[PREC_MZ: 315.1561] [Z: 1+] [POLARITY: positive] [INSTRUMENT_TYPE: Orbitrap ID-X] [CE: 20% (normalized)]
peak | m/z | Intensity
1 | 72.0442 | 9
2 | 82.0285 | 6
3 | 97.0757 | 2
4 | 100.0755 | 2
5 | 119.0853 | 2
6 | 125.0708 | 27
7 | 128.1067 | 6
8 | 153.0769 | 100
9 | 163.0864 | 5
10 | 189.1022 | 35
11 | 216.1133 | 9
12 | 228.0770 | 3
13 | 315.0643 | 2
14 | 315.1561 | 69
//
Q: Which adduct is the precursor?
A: [M+H]+
Q: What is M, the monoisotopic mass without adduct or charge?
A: 314.1491
Q: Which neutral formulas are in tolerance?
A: C15H18N6O2 (-1.0 ppm), C20H20F2O (+1.9 ppm), C10H18F4N6O (+3.2 ppm); 18 CHNOPSFCl formulas within 5 ppm
Q: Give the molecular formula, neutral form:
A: C15H18N6O2
Q: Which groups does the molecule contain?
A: amide, furan, pyrazole
Q: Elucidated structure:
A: O=C(NCCn1nc(C)c(-c2ccco2)c1C)c1cn(C)nn1
